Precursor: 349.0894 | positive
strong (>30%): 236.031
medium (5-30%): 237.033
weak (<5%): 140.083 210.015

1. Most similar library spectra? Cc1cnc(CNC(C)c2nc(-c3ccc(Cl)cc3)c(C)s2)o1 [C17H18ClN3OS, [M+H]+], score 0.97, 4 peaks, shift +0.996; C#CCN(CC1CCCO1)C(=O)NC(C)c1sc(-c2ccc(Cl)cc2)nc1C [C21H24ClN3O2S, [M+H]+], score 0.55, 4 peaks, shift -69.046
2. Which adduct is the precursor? [M+H]+
3. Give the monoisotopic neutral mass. 348.0812
4. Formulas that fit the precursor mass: C16H17ClN4OS (+2.8 ppm), C18H17FO4S (-3.0 ppm), C9H18ClFN4O7 (-7.7 ppm); 113 CHNOPSFCl formulas within 10 ppm
5. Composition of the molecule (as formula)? C16H17ClN4OS
6. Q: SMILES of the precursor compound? Cc1nc(CNC(C)c2nc(-c3ccc(Cl)cc3)c(C)s2)no1
7. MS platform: Bruker timsTOF Pro 2
8. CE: 20 eV
9. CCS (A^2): 178.5
